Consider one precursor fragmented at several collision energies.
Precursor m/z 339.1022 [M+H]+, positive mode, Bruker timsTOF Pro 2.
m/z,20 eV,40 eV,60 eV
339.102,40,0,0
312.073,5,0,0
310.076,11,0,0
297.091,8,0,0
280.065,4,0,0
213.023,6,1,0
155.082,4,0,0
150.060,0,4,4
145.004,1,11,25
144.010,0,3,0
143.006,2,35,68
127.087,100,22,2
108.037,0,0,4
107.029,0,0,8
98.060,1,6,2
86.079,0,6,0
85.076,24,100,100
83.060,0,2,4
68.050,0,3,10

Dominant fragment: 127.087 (C6H11N2O+) at low energy, 85.076 (C4H9N2+) at high energy.
Assign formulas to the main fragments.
310.076 C14H14ClFN3O2+, 143.006 C7H5ClF+, 127.087 C6H11N2O+, 85.076 C4H9N2+, 68.050 C4H6N+
Molecular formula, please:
C15H16ClFN4O2
Resolved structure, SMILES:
CC(=O)N1CCC(N)(c2nc(Cc3c(F)cccc3Cl)no2)C1
